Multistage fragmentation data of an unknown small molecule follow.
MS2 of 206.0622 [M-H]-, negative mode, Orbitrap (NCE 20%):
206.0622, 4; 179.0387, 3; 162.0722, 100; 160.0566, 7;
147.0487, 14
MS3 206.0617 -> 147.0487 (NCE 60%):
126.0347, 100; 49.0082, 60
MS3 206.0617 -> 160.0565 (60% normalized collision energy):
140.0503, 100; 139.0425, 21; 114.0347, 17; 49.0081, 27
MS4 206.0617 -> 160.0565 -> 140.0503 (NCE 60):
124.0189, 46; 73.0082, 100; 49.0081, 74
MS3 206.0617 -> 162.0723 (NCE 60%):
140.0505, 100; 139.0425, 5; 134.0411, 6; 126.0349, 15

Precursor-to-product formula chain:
C11H9FNO2- -(C2H3O2)-> C9H6FN-
C11H9FNO2- -(CH2O2)-> C10H7FN- -(FH)-> C10H6N-
C11H9FNO2- -(CO2)-> C10H9FN-
formula	C11H10FNO2
smiles	Cc1[nH]c2ccc(F)cc2c1CC(=O)O
